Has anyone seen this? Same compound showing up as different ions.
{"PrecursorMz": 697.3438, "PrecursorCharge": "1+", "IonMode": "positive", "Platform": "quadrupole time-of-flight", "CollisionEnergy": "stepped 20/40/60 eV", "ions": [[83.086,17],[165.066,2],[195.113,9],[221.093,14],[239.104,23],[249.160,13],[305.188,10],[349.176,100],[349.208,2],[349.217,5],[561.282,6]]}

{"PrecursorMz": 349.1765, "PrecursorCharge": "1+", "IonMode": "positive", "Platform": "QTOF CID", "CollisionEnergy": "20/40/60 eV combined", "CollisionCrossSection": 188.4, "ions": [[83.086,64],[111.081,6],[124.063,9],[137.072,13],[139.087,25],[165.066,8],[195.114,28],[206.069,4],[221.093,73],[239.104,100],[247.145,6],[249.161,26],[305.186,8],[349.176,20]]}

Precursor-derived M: 348.1683 from 697.3438 as [2M+H]+, 348.1692 from 349.1765 as [M+H]+.
FORMULA: C18H24N2O5
FRAGMENTS: from the [M+H]+ precursor, 249.161 C14H21N2O2+, 239.104 C11H15N2O4+, 221.093 C11H13N2O3+, 195.114 C10H15N2O2+, 83.086 C6H11+
SMILES: C1CCC(C(=O)Nc2cc(NC(=O)C(C)C(=O)O)ccc2OC)CC1
NAME: 2-[(3-cyclohexaneamido-4-methoxyphenyl)carbamoyl]-2-methylacetic acid
